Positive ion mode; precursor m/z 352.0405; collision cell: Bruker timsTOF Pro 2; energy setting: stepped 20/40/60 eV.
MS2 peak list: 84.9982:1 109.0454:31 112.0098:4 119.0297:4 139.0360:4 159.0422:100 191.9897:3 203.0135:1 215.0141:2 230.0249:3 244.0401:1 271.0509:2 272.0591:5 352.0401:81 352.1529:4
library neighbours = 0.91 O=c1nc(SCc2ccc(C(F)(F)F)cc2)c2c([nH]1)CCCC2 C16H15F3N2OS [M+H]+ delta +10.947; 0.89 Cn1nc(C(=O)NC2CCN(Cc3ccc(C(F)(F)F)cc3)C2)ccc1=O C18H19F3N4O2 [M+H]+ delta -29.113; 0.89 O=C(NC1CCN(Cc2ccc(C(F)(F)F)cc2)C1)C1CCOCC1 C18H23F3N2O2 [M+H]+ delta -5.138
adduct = [M+H]+
formula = C12H12F3N3O2S2
smiles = CN(Cc1ccc(C(F)(F)F)cc1)c1ncc(S(N)(=O)=O)s1
name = 2-[methyl({[4-(trifluoromethyl)phenyl]methyl})amino]-1,3-thiazole-5-sulfonamide
